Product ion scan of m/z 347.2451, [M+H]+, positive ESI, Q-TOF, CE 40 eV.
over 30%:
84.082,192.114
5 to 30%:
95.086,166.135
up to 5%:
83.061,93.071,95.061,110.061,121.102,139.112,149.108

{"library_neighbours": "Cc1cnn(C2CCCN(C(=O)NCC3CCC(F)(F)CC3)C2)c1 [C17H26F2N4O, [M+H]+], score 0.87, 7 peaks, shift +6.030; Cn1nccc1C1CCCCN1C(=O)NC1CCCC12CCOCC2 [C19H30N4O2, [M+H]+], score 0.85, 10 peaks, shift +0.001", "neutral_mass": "346.2369", "candidate_formulas": "C17H35N2O3P (-2.0 ppm), C18H35ClN2O2 (-2.5 ppm), C19H30N4O2 (+2.7 ppm), C9H28F2N10O2 (+3.9 ppm), C16H34N4O2S (-7.0 ppm); 16 CHNOPSFCl formulas within 10 ppm", "formula": "C19H30N4O2", "fragments": "192.114 C10H14N3O+; 166.135 C9H16N3+; 110.061 C6H8NO+; 95.086 C7H11+; 84.082 C5H10N+", "smiles": "Cc1cnn(C2CCCN(C(=O)NC3CCCC34CCOCC4)C2)c1"}
